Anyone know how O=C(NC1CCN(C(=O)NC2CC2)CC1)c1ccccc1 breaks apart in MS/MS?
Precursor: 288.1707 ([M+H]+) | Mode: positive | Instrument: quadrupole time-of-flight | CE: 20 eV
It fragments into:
105.0344 64
122.0610 6
188.1081 4
205.1346 5
231.1134 100
